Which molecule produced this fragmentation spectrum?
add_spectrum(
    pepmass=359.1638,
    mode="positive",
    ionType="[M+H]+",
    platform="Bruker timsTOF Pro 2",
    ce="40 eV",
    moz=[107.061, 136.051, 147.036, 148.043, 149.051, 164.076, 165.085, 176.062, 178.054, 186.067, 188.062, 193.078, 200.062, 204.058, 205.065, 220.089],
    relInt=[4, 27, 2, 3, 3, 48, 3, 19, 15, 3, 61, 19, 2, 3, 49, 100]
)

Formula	C17H19FN6O2
Smiles	CCn1c(C2CC(OC)CN2c2ncnc3ccc(F)cc23)n[nH]c1=O
